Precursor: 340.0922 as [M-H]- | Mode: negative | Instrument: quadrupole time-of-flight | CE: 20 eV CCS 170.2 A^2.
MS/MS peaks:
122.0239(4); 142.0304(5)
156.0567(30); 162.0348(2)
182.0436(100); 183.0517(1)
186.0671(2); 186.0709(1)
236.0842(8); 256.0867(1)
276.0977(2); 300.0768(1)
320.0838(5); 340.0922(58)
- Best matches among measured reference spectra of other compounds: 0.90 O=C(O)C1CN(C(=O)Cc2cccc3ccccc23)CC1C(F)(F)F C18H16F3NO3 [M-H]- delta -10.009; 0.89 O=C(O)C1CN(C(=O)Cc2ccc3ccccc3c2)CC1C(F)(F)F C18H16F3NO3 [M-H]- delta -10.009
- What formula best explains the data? C15H14F3N3O3
- Product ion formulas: 320.0838 C15H12F2N3O3-; 182.0436 C6H7F3NO2-; 156.0567 C9H6N3-; 142.0304 C9H4NO-; 122.0239 C6H4NO2-
- Equivalents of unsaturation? 9
- SMILES: C1C(C(F)(F)F)C(C(=O)O)CN1C(=O)Cc1cn2ccccc2n1
